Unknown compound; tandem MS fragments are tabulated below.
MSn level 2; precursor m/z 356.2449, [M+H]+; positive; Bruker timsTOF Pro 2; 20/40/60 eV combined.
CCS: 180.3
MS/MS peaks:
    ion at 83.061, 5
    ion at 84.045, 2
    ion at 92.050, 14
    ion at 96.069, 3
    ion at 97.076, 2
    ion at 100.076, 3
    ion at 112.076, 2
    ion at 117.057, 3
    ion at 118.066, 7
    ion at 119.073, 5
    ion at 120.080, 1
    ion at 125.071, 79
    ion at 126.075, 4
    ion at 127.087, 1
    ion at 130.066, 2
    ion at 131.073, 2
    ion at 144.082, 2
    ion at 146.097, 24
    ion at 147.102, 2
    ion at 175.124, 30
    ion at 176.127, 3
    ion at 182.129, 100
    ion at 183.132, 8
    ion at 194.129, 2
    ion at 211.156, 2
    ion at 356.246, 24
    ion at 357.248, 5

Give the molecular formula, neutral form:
C20H29N5O
Any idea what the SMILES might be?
CN1CCOC(CNC(c2cccnc2)C2CCC2)C1c1cncn1C
